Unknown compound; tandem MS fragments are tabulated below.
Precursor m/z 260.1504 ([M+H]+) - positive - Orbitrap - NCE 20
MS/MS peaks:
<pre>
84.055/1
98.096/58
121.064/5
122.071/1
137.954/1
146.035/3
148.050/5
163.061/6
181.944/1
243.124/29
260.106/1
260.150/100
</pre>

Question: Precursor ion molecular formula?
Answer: C13H18N5O+
Question: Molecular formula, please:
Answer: C13H17N5O
Question: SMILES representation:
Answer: CC1NCCCC1NC(=O)c1cnc2nccn2c1
